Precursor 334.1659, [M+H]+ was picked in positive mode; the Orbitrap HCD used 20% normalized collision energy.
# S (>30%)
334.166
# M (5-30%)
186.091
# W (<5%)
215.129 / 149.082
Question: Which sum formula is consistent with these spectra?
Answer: C19H19N5O
Question: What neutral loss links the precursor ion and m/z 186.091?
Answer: C7H8N4
Question: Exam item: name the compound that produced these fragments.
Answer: 2-(1-{3-methyl-3H-imidazo[4,5-b]pyridin-2-yl}piperidin-3-yl)-1,3-benzoxazole
Question: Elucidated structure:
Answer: Cn1c(N2CCCC(c3nc4ccccc4o3)C2)nc2cccnc21
